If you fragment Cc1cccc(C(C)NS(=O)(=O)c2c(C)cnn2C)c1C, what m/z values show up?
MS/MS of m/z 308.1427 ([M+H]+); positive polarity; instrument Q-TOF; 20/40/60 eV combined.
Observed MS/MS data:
strong [>30%]: 176.050
medium [5-30%]: 95.061 97.077 133.102 308.144
weak [<5%]: 96.069 105.071
CCS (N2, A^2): 166.0
